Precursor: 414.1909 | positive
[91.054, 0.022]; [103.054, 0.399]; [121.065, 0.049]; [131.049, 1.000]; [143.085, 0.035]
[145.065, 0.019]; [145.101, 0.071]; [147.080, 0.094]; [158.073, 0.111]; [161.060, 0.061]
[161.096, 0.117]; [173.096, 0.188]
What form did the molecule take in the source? [M+H]+. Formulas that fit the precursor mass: C13H25F2N7O6 (+0.4 ppm), C23H27NO6 (-0.5 ppm), C17H33Cl2N3O4 (-2.9 ppm); 48 CHNOPSFCl formulas within 5 ppm. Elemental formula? C23H27NO6. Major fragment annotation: 173.096 C12H13O+; 161.096 C11H13O+; 158.073 C11H10O+; 131.049 C9H7O+; 103.054 C8H7+. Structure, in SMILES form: COc1ccccc1C1(C(=O)NCCC(O)c2ccc3c(c2)OCO3)CCOCC1. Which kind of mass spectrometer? Orbitrap ID-X. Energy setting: NCE 60.
